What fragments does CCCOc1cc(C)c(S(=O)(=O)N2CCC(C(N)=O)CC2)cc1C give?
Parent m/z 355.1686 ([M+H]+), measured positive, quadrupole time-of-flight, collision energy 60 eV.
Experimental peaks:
MZ = [121.0652, 77.0391, 91.0547, 103.0548, 93.0704, 137.0600, 82.0653, 109.0651, 111.0921];
y = [100, 47, 41, 19, 14, 13, 3, 3, 2];
ion = ["C8H9O+", "C6H5+", "C7H7+", "C8H7+", "C7H9+", "", "C5H8N+", "", "C6H11N2+"]
Collision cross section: 184.7
